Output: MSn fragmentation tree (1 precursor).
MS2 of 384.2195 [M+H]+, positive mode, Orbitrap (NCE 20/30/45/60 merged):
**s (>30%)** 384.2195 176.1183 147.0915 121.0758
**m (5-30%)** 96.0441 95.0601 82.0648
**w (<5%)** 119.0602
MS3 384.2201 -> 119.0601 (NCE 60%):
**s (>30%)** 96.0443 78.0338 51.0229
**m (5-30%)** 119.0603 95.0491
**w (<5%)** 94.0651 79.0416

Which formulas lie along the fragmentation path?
C21H27FN5O+ -(C14H20FN3O)-> C7H7N2+
Question: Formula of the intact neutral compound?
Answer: C21H26FN5O
Question: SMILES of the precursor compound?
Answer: c1cc(F)cc2c1N(C(=O)CN1CCN(c3ccccn3)CC1)CCCN2C
